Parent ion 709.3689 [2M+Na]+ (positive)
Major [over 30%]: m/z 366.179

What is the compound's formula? C19H25N3O3
Main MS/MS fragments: 366.179 C19H25N3NaO3+
MS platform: Bruker timsTOF Pro 2
Which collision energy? 60 eV
Collision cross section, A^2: 267.0
